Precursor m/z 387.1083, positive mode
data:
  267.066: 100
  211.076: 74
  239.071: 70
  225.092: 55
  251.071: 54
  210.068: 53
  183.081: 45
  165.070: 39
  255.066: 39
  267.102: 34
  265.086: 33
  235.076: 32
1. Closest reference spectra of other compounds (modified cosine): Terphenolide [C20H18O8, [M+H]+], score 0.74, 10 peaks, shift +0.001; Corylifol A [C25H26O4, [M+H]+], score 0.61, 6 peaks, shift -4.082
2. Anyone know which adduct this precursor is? [M+H]+
3. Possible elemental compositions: C10H22ClF3N4O4S (+2.0 ppm), C14H28ClN2O2PS2 (-2.1 ppm), C20H18O8 (+2.2 ppm), C12H23ClN4O6S (-4.3 ppm), C10H15F4N8O2P (+4.8 ppm); 83 CHNOPSFCl formulas within 5 ppm
4. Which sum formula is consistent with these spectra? C20H18O8
5. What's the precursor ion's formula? C20H19O8+
6. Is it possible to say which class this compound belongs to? Biphenyls and derivatives
7. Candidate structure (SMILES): COc1c(C2=CC(=O)CC(OC)C(=O)O2)cc(O)c(-c2ccc(O)cc2)c1O
8. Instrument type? Orbitrap ID-X
9. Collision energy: NCE 60%
